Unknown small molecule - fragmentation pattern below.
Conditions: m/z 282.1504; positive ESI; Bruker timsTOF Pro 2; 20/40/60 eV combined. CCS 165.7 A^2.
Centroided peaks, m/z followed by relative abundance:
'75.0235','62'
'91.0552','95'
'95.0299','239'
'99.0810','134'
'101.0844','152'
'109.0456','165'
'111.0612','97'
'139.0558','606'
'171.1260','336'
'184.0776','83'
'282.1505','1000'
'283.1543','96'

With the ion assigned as [M+H]+, the free molecule has mass 282.1504 - 1.0073 = 281.1431.
16 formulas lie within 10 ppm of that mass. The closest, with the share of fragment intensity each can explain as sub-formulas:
C8H20FN7OS -1.0 ppm, 39%
C15H20FNO3 +1.4 ppm, 95%
C18H19NO2 +5.5 ppm, 71%
C15H23NO2S -6.5 ppm, 38%
C8H17F2N7O2 +6.9 ppm, 39%
Peak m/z 95.0299 is consistent with C6H4F+, a subformula of C15H20FNO3 but not of C18H19NO2.
Note: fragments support C15H20FNO3 best. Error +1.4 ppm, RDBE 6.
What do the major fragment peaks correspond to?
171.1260 C9H17NO2+, loss of C6H4FO
139.0558 C8H8FO+, loss of C7H13NO2
109.0456 C7H6F+, loss of C8H15NO3; fluorobenzyl
101.0844 C5H11NO+, loss of C10H10FO2
95.0299 C6H4F+, loss of C9H17NO3
Substructures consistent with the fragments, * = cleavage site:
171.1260 *C(C)C(=O)NC(C)C1CCOC1
139.0558 *C(C)Oc1cccc(F)c1
95.0299 *c1cccc(F)c1
Output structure CC(Oc1cccc(F)c1)C(=O)NC(C)C1CCOC1, formula C15H20FNO3.
